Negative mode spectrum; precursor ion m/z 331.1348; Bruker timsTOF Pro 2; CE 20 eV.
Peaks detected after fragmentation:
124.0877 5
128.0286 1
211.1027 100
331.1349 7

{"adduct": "[M-H]-", "formula": "C15H20N6OS", "smiles": "CCc1nsc(N2CCCN(C(=O)Nc3cccnc3)CC2)n1"}
